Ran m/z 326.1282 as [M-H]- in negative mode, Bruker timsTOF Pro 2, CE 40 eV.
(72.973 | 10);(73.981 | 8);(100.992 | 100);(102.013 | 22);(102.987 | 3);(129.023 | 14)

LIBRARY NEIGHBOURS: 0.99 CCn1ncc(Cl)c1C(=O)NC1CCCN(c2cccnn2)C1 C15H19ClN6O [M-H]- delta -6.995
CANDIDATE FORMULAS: C15H22ClN3O3 (+1.6 ppm), C8H19ClFN9O2 (+6.3 ppm), C15H22ClF4N (-6.8 ppm); 42 CHNOPSFCl formulas within 10 ppm
FORMULA: C15H22ClN3O3
SMILES: C1C(C(C)(C)C(=O)O)CCCN1C(=O)c1c(Cl)cnn1CC
